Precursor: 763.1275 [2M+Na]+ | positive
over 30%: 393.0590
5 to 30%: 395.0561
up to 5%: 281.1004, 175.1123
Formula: C17H14ClF3N2O2
Instrument: Bruker timsTOF Pro 2
Collision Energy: 60 eV
Ccs: 265.4
